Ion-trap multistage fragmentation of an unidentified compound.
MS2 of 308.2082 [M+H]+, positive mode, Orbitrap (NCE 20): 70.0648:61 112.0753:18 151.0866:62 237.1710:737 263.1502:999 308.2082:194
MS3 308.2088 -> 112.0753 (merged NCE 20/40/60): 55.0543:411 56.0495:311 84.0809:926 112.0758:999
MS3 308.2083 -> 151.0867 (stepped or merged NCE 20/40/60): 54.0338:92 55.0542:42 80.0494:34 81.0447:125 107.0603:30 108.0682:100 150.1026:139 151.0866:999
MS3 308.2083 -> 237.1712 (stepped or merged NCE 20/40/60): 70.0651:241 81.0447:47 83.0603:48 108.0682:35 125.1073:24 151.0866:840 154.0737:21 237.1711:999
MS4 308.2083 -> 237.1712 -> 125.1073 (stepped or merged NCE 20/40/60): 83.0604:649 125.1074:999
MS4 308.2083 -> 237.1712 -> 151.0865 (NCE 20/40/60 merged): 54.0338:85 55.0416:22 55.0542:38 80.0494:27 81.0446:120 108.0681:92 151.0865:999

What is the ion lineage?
C15H26N5O2+ -(C9H16N4O)-> C6H10NO+
C15H26N5O2+ -(C7H15N3O)-> C8H11N2O+
C15H26N5O2+ -(C3H5NO)-> C12H21N4O+ -(C5H8N2O)-> C7H13N2+
C15H26N5O2+ -(C3H5NO)-> C12H21N4O+ -(C4H10N2)-> C8H11N2O+
- What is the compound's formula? C15H25N5O2
- What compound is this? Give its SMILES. CCNC(=O)N1CCC(NC(=O)c2cc(C(C)C)nn2C)C1
